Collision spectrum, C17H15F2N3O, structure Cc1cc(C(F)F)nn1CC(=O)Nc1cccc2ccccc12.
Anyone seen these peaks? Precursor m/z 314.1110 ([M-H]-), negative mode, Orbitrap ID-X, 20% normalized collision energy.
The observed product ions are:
314.1100[100][C17H14F2N3O-]  171.0367[7]  145.0575[9][C6H7F2N2-]  125.0514[5][C6H6FN2-]
